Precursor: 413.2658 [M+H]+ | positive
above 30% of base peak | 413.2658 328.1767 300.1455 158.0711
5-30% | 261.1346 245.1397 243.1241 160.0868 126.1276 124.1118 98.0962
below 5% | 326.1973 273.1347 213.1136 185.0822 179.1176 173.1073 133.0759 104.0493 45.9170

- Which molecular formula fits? C22H32N6O2
- Major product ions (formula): 328.1767 C17H22N5O2+, 300.1455 C15H18N5O2+, 245.1397 C13H17N4O+, 243.1241 C13H15N4O+, 160.0868 C9H10N3+, 158.0711 C9H8N3+, 126.1276 C8H16N+, 124.1118 C8H14N+
- Enter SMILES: Cc1cc(C)c2c(N3CCOCC3)nc(C(=O)NCCCN3CCCCC3)nc2n1
- MS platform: Orbitrap ID-X, MSn scans merged into one pseudo-MS2
- Which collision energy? NCE 20/40/45/60 merged
